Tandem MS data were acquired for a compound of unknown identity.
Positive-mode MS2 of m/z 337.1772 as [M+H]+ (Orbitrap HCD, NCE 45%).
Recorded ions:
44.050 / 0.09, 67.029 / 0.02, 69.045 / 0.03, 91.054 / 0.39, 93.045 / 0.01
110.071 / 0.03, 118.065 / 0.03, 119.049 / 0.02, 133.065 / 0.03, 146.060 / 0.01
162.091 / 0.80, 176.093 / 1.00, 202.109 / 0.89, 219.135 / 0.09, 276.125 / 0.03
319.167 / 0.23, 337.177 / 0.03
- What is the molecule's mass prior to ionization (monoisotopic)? 336.1699
- Formula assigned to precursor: C18H21N6O+
- MS2 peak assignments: 319.167 C18H19N6+, 202.109 C10H12N5+, 176.093 C8H10N5+, 162.091 C10H12NO+, 91.054 C7H7+
- Fragment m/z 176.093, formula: C8H10N5+
- Neutral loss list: H2O (water) to 319.167
- Which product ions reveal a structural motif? 91.054 = benzyl/tropylium
- Formula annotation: C18H20N6O
- How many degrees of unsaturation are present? 12
- Which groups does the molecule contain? amide; aniline nitrogen; benzene ring; pyrazole; pyrimidine
- Enter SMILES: Cc1nc(NCCNC(=O)Cc2ccccc2)cc(-n2cccn2)n1
